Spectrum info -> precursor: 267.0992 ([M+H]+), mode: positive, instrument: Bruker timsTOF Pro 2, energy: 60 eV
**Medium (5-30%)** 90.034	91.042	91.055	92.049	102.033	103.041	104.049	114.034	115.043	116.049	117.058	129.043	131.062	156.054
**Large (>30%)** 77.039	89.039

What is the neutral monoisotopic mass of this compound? 266.0916. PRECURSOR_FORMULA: C13H11N6O+. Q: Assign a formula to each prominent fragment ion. 77.039 C6H5+. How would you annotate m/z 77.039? C6H5+. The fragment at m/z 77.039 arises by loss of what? C7H6N6O. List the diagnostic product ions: 77.039 = phenyl. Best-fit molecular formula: C13H10N6O. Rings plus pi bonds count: 12. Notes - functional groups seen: nitrile; benzene ring; pyrazole. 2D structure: N#CCCn1nnc2c(cnn2-c2ccccc2)c1=O.
